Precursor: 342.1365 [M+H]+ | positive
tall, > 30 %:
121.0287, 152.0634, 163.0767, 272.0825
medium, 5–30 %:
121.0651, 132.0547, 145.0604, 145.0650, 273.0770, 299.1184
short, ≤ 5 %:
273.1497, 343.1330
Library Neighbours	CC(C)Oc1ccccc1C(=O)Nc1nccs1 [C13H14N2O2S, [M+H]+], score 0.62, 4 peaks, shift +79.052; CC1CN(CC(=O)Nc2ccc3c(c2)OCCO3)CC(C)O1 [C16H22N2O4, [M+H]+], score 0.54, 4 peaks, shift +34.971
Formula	C17H16FN5O2
Precursor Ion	C17H17FN5O2+
Fragments	163.0767 C10H11O2+; 145.0650 C10H9O+; 121.0287 C7H5O2+
Groups	amide, benzene ring, aryl fluoride
Smiles	CC(C)Oc1ccccc1C(=O)Nc1cc(-n2cnnn2)ccc1F
Instrument	Bruker timsTOF Pro 2
Collision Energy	20 eV
Ccs	254.4
